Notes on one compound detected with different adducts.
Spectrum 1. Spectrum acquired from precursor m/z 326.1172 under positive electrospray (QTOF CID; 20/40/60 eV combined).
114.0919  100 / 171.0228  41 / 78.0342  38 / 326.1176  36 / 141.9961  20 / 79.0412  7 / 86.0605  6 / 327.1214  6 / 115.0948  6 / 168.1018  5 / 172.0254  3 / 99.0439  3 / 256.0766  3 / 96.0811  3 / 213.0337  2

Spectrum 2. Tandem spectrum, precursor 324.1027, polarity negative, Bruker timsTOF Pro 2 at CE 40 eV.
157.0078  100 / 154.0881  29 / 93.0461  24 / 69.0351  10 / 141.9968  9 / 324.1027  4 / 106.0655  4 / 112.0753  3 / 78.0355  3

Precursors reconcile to 325.1099 from 326.1172 as [M+H]+; 325.1100 from 324.1027 as [M-H]-.
{"formula": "C14H19N3O4S", "fragments": "from the [M-H]- precursor, 157.0078 C5H5N2O2S-; 154.0881 C8H12NO2-; 141.9968 C5H4NO2S-; 93.0461 C5H5N2-; 69.0351 C4H5O-", "smiles": "O=C(CCNS(=O)(=O)c1cccnc1)N1CCOCC12CC2", "name": "N-(3-{7-oxa-4-azaspiro[2.5]octan-4-yl}-3-oxopropyl)pyridine-3-sulfonamide"}
